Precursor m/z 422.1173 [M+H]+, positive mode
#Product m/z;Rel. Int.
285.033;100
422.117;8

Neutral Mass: 421.1096
Formula: C22H19N3O4S
Smiles: CCOc1ccccc1NC(=O)c1cccc(NS(=O)(=O)c2ccc(C#N)cc2)c1
Instrument: Orbitrap ID-X
Collision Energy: NCE 20
